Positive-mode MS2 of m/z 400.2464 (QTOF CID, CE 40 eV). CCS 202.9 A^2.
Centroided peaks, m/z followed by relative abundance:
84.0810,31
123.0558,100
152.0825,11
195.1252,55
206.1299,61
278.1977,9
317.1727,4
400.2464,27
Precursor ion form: [M+H]+. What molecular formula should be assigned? C20H29N7O2. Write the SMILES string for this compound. CCc1cc(C(=O)N2CCCC(n3ncc(N4CCN(C)CC4)cc3=O)C2)[nH]n1.
